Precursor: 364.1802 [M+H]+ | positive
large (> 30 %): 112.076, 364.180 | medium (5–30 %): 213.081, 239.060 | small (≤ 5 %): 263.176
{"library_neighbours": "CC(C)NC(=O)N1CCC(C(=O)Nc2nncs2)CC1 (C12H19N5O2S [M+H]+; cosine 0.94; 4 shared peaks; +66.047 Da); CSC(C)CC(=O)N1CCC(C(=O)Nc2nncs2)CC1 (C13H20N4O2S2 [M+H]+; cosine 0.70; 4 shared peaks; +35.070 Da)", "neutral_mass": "363.1729", "candidate_formulas": "C17H25N5O2S (+0.1 ppm), C16H27ClFN3O3 (+1.2 ppm), C12H25F4N5OS (+3.7 ppm), C16H29NO6S (+3.8 ppm); 28 CHNOPSFCl formulas within 5 ppm", "formula": "C17H25N5O2S", "fragments": "263.176 C15H23N2O2+; 213.081 C8H13N4OS+; 112.076 C6H10NO+", "smiles": "O=C(Nc1nncs1)C1CCN(C(=O)NCC2CC3CCC2C3)CC1", "name": "N1-({bicyclo[2.2.1]heptan-2-yl}methyl)-N4-(1,3,4-thiadiazol-2-yl)piperidine-1,4-dicarboxamide", "instrument": "Orbitrap ID-X", "collision_energy": "NCE 20%"}
